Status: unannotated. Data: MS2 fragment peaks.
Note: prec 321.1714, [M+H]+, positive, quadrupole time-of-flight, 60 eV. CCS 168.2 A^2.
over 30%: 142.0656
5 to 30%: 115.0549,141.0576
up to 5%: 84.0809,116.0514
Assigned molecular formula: C19H20N4O. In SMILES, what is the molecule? O=C(Cc1cccc2cccnc12)N1CCCC1Cn1cccn1.
